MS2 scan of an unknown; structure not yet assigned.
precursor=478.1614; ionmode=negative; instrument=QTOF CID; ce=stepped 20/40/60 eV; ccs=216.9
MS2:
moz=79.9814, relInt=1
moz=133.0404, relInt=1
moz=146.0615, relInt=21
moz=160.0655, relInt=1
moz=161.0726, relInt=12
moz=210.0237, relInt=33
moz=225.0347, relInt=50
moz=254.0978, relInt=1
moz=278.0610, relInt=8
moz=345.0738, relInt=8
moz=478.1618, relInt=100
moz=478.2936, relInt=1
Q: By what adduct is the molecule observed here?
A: [M-H]-
Q: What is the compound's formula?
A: C26H26FN3O3S
Q: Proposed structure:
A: O=C1CCc2cc(S(=O)(=O)NC3CN(Cc4ccccc4)CC3c3ccc(F)cc3)ccc2N1
